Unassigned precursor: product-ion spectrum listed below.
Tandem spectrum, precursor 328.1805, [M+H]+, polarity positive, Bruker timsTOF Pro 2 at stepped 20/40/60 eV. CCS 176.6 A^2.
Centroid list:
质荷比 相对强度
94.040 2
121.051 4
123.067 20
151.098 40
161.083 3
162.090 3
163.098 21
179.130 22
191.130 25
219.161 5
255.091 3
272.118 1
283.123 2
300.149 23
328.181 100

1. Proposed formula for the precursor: C14H26N5O2S+
2. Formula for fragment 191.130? C10H15N4+
3. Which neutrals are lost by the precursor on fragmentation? C2H4 (ethylene) to 300.149
4. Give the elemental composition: C14H25N5O2S
5. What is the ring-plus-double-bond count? 5
6. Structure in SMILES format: CCNS(=O)(=O)C1CCN(c2nnc(C3CCC3)n2CC)C1
